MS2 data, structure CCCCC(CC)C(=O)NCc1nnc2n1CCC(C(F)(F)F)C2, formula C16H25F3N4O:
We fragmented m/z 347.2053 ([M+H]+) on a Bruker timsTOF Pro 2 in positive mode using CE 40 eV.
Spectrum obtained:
peak 204.075 / 100 [C8H9F3N3+]
peak 192.075 / 93 [C7H9F3N3+]
peak 221.101 / 89 [C8H12F3N4+]
peak 347.206 / 40 [C16H26F3N4O+]
peak 172.069 / 4 [C7H8F2N3+]
peak 150.053 / 4
peak 275.112 / 3 [C11H14F3N4O+]
peak 130.047 / 2
Ion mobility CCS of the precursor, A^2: 183.2
